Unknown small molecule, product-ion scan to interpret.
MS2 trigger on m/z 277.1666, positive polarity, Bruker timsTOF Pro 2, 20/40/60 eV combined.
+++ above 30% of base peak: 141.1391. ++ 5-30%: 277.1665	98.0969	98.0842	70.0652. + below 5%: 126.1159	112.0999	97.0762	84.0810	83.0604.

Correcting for [M+H]+, the parent compound comes out at 277.1666 - 1.0073 = 276.1593 Da.
Against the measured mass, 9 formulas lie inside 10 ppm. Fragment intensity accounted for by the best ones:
C11H21FN4O3 -1.6 ppm, 100%
C14H20N4O2 +2.5 ppm, 100%
C9H21ClN8 +5.6 ppm, 100%
Fragments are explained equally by C14H20N4O2 and C9H21ClN8; identified formula C14H20N4O2 (+2.5 ppm, RDBE 7).
Top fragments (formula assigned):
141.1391 C8H17N2+, loss of C6H4N2O2
98.0969 C6H12N+, loss of C8H9N3O2
98.0842 C5H10N2+, loss of C9H11N2O2
70.0652 C4H8N+, loss of C10H13N3O2
Which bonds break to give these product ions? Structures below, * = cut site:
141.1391 *CN1CCN(CCC)CC1
Solution: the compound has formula C14H20N4O2 and SMILES CCCN1CCN(Cc2nc(-c3ccco3)no2)CC1.
